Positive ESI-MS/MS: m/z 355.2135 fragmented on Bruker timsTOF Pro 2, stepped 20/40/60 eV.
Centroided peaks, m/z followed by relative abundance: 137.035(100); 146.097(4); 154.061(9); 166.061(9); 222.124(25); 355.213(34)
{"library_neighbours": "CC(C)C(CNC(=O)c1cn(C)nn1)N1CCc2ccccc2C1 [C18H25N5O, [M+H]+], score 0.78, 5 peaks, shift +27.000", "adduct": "[M+H]+", "formula": "C20H26N4O2", "precursor_ion": "C20H27N4O2+", "name": "N-[3-methyl-2-(1,2,3,4-tetrahydroisoquinolin-2-yl)butyl]-2H,3H-pyrazolo[3,2-b][1,3]oxazole-6-carboxamide", "smiles": "CC(C)C(CNC(=O)c1cc2n(n1)CCO2)N1CCc2ccccc2C1"}
